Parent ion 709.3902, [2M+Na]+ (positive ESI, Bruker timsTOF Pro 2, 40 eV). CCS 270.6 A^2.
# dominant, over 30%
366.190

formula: C18H25N5O2
precursor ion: C36H50N10NaO4+
